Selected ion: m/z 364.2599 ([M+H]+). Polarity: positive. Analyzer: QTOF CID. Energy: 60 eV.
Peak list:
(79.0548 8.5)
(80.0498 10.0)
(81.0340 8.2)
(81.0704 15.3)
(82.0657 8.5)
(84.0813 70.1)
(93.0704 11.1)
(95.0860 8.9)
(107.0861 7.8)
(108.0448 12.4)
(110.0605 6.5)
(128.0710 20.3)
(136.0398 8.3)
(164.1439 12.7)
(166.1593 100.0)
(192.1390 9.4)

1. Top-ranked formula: C20H33N3O3
2. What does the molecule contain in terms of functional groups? alcohol; tertiary amine; urea; piperidine; furan
3. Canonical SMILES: CN(C)C(CNC(=O)N1CCCCC1C1CCCCC1O)c1ccco1
